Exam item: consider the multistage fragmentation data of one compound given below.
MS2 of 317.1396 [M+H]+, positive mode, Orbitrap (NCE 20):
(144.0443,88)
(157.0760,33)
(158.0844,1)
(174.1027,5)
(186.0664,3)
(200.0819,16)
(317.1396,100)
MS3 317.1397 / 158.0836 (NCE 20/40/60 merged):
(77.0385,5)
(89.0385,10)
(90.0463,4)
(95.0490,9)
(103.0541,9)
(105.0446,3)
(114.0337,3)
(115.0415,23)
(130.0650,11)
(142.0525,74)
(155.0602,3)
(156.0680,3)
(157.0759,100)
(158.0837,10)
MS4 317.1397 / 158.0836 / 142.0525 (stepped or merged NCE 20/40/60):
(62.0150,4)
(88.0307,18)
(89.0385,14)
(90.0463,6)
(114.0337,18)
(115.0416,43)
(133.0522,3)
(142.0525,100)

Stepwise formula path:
C19H17N4O+, minus C9H7N2O gives C10H10N2+, minus CH4 gives C9H6N2+
FORMULA	C19H16N4O
SMILES	c1(C(=O)NN=Cc2cn(C)c3ccccc23)cccc2cc[nH]c12
NAME	1h-indole-7-carboxylic acid,[(1-methyl-1h-indol-3-yl)methylene]hydrazide
